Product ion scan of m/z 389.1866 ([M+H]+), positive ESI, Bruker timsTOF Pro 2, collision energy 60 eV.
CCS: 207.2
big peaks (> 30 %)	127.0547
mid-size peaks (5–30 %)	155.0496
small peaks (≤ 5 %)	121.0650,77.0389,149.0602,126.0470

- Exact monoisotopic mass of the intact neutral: 388.1787
- Precursor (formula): C24H25N2O3+
- Write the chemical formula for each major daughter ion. 155.0496 C11H7O+, 127.0547 C10H7+, 121.0650 C8H9O+
- The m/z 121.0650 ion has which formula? C8H9O+
- Assign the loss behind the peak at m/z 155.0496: C13H18N2O2
- Deduce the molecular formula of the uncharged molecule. C24H24N2O3
- Ring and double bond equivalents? 14
- Groups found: ester, amide, methoxy, tertiary amine, benzene ring, piperazine
- Suggested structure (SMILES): COC(=O)c1ccc(CN2CCN(C(=O)c3ccc4ccccc4c3)CC2)cc1
